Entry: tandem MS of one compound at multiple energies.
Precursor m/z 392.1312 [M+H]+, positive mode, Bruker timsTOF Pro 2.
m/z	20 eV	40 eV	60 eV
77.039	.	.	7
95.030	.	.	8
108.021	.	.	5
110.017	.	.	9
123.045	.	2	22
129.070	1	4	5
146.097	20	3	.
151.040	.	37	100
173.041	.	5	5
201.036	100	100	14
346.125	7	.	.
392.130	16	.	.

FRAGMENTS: 201.036 C9H7F2O3+
FORMULA: C20H19F2NO5
SMILES: COc1cc(C(=O)N2C(C(=O)O)CCC2c2ccccc2)ccc1OC(F)F
